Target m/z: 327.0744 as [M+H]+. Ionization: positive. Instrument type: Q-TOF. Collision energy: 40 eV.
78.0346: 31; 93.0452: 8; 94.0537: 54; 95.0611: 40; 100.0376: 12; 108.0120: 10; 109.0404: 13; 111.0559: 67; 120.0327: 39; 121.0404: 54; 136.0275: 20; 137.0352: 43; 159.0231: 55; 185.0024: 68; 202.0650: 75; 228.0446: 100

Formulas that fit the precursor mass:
C13H15FN4OS2 (0.0 ppm), C8H7F5N8O (+2.5 ppm), C10H13F3N4O3S (+3.3 ppm), C10H16F2N4O2S2 (-3.5 ppm), C17H14ClF3O (-4.3 ppm); 90 CHNOPSFCl formulas within 10 ppm
Best-fit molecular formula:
C10H13F3N4O3S
Main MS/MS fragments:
228.0446 C8H10N3O3S+; 202.0650 C7H12N3O2S+; 185.0024 C6H5N2O3S+; 108.0120 C2H6NO2S+; 100.0376 C2H5F3N+; 93.0452 C5H5N2+
Proposed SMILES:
CN(C)S(=O)(=O)c1ccc(NC(=O)NCC(F)(F)F)nc1
